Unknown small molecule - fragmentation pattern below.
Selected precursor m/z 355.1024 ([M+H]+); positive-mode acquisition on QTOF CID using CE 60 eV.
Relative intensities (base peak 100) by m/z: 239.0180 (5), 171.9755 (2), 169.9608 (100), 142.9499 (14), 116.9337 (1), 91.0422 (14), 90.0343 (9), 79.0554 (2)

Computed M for [M+H]+: 355.1024 - 1.0073 = 354.0951
The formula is C16H23BrN2O2 (+2.4 ppm, RDBE 6).
Top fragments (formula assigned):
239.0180 C10H12BrN2+, loss of C6H12O2
169.9608 C6H5BrN+, loss of C10H19NO2
91.0422 C6H5N+, loss of C10H19BrNO2
90.0343 C6H4N+, loss of C10H20BrNO2
Assigned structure CC1(O)CCOCC1C1CCCN1Cc1cncc(Br)c1; molecular formula C16H23BrN2O2.
